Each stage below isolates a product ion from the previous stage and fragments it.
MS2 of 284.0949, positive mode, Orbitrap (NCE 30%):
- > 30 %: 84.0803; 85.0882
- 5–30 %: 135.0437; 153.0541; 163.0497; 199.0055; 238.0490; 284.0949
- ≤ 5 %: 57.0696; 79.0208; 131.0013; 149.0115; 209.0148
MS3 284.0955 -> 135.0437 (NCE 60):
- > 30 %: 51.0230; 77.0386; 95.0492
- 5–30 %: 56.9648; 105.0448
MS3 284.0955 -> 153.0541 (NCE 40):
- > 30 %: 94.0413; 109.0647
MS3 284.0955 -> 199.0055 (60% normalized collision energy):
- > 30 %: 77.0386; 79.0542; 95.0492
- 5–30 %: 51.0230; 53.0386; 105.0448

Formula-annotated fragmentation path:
C13H18NO4S+ -(C5H11NO2S)-> C8H7O2+
C13H18NO4S+ -(C5H11N)-> C8H7O4S+
Ionized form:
[M+H]+
Formula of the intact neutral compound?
C13H17NO4S
What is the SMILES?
Cc1ccc(S(=O)(=O)N2CCCCC2)cc1C(=O)O
